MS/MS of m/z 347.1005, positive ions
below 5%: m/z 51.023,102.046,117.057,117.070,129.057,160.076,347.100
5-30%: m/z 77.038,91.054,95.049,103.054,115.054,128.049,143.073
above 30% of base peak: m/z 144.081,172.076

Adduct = [M+H]+
Formula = C18H13F3N2O2
Fragments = 172.076 C11H10NO+; 144.081 C10H10N+; 143.073 C10H9N+
Diagnostic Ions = 77.038 = phenyl
Rdbe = 12
Groups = amide; benzene ring; pyridine; aryl fluoride
Smiles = Cn1c(=O)c(CNC(=O)c2ccc(F)c(F)c2F)cc2ccccc21
Instrument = Orbitrap ID-X, MSn scans merged into one pseudo-MS2
Collision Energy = NCE 20/30/40/60 merged
